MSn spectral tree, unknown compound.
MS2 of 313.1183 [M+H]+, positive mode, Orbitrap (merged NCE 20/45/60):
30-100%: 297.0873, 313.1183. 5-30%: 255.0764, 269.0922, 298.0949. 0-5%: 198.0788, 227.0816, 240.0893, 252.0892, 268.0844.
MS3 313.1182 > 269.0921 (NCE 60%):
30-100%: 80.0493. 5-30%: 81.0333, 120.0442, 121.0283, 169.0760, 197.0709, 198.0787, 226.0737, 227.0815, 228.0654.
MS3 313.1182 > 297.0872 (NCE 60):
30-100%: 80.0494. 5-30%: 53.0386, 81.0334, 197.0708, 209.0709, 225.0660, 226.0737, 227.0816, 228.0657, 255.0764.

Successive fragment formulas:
C17H17N2O4+ -(C2H4O)-> C15H13N2O3+
C17H17N2O4+ -(CH4)-> C16H13N2O4+
Formula	C17H16N2O4
Smiles	n1c(-c2ccc(OC)c(OC)c2)oc2cc(NC(C)=O)ccc12
